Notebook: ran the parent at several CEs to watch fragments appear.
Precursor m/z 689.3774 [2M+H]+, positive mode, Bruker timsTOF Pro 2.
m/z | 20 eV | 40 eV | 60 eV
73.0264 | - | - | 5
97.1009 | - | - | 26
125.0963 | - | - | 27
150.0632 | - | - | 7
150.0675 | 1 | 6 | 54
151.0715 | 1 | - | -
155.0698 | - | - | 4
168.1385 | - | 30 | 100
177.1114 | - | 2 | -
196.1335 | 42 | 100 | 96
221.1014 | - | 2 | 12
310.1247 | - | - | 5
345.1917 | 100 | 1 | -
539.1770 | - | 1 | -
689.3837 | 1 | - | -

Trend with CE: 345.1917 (C18H25N4O3+) dominant early, 168.1385 (C10H18NO+) dominant late.
Main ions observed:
345.1917 C18H25N4O3+; 196.1335 C11H18NO2+; 168.1385 C10H18NO+; 150.0675 C7H8N3O+; 125.0963 C8H13O+; 97.1009 C7H13+
Formula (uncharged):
C18H24N4O3
Translate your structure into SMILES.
CC(NC(=O)CC1CCCCC1)C(=O)Nc1ccc2[nH]c(=O)[nH]c2c1
